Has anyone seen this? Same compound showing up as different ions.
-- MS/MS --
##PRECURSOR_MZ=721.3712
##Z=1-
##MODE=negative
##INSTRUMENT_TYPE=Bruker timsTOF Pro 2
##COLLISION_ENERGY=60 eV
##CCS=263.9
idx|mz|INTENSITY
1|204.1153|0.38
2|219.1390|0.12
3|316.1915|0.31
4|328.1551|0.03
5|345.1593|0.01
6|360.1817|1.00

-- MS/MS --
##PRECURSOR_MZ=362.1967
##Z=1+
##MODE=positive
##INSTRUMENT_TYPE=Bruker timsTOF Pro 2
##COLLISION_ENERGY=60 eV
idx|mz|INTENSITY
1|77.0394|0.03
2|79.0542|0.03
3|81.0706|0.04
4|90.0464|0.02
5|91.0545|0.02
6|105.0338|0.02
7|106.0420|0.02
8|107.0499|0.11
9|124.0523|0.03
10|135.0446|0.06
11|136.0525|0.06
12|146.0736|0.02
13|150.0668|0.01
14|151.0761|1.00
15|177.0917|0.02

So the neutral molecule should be 361.1892 from 721.3712 as [2M-H]-; 361.1894 from 362.1967 as [M+H]+.
1. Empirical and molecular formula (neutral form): C20H27NO5
2. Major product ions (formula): from the [2M-H]- precursor, 360.1817 C20H26NO5-, 316.1915 C19H26NO3-, 219.1390 C14H19O2-, 204.1153 C13H16O2-
3. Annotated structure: OC(=O)C1CCN(C(=O)C2(c3ccc(OC)c(OC)c3)CCCCC2)C1
